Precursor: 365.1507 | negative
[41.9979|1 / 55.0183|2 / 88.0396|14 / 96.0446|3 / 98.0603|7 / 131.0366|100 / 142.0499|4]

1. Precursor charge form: [M-H]-
2. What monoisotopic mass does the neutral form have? 366.1580
3. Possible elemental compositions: C21H22N2O4 (+0.1 ppm), C14H19F5N6 (-3.2 ppm), C24H21F3 (-4.3 ppm); 44 CHNOPSFCl formulas within 5 ppm
4. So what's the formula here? C21H22N2O4
5. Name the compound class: Amino acids, peptides, and analogues
6. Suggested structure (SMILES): CC(NC(=O)CCn1ccc2ccc(OCc3ccccc3)cc21)C(=O)O
7. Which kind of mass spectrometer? Orbitrap ID-X
8. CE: NCE 60%
